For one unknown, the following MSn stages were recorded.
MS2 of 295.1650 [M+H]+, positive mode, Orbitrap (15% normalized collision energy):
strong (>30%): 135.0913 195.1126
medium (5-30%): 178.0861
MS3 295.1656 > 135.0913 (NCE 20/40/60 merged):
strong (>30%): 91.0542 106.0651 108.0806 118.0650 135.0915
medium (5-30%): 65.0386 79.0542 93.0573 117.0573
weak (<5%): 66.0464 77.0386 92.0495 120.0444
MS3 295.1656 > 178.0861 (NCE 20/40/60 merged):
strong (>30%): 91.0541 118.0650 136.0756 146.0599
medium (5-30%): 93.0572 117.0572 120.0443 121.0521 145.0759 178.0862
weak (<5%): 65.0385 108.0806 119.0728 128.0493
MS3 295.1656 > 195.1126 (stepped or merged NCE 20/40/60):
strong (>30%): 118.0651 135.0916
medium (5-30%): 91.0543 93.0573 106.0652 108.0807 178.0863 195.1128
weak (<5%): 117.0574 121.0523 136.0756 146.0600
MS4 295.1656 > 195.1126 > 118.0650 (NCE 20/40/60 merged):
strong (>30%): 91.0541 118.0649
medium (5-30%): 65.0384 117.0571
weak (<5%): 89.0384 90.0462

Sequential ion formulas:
C15H23N2O4+ -(C7H12O4)-> C8H11N2+
C15H23N2O4+ -(C5H11NO2)-> C10H12NO2+
C15H23N2O4+ -(C5H8O2)-> C10H15N2O2+ -(C2H7NO2)-> C8H8N+
FORMULA	C15H22N2O4
SMILES	COC(=O)C(Cc1cccc(N)c1)NC(=O)OC(C)(C)C
NAME	Methyl 3-(3-aminophenyl)-2-((tert-butoxycarbonyl)amino)propanoate
